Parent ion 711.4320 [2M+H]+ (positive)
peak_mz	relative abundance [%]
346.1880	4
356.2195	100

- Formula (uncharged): C18H25N7O
- Which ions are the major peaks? 356.2195 C18H26N7O+
- Instrument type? Bruker timsTOF Pro 2
- Energy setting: 20 eV
- CCS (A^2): 253.9
